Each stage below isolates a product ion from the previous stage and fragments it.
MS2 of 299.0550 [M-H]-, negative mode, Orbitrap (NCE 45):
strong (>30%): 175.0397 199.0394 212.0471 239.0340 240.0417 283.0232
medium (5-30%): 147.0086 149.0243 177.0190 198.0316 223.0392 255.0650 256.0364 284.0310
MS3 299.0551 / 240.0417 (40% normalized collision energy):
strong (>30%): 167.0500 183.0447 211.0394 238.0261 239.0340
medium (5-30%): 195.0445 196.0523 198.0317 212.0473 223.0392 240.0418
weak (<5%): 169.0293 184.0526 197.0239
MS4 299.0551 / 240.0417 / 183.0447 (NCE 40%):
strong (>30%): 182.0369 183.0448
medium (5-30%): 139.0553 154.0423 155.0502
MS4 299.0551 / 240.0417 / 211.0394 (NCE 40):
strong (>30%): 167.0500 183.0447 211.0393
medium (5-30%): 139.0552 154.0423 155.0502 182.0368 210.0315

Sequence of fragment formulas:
C16H11O6-, minus C2H3O2 gives C14H8O4-, minus CHO gives C13H7O3-
Identify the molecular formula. C16H12O6. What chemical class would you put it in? Isoflavonoids / Isoflav-2-enes. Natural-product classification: Shikimates and Phenylpropanoids > Isoflavonoids > Isoflavones. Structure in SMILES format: COc1cc(O)cc2occ(-c3ccc(O)cc3O)c(=O)c12. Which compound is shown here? Barpisoflavone A. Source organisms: Phaseolus coccineus, Lupinus luteus.
